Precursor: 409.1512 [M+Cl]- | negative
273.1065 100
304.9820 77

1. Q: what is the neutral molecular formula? C18H25F3N2O3
2. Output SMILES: c1cccc(C(C)(O)C(=O)N2CCN(CC(C)O)C(C)C2)c1C(F)(F)F
3. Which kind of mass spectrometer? Orbitrap ID-X
4. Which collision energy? NCE 20
